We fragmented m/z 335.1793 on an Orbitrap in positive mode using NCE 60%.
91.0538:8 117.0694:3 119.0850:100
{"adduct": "[M+H]+", "formula": "C18H26N2O2S", "smiles": "Cc1ccc(C)c(CN2CCOC(C(=O)N3CCSCC3)C2)c1"}
